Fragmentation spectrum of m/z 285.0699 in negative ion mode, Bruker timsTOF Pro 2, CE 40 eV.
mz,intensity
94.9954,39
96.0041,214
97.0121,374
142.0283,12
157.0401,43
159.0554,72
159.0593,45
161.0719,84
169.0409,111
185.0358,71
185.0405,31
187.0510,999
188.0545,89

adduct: [M-H]-
formula: C15H14N2O2S
precursor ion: C15H13N2O2S-
fragments: 187.0510 C10H7N2O2-; 97.0121 C5H5S-; 96.0041 C5H4S-
groups: amide, lactam, benzene ring, thiophene
smiles: O=C(Cc1cccs1)Nc1ccc2c(c1)CCC(=O)N2
